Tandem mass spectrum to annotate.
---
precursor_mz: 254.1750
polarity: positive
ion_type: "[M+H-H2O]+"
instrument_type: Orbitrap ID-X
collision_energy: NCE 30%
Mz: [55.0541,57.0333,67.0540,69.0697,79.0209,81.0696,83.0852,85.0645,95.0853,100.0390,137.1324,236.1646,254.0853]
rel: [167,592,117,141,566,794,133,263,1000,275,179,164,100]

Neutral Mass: 271.1784
Formula: C14H25NO4
Rdbe: 3
Smiles: OC(=O)CCC(=O)NC(C)C(=O)CCCCCCC
Name: 4-oxo-4-(3-oxodecan-2-ylamino)butanoic acid
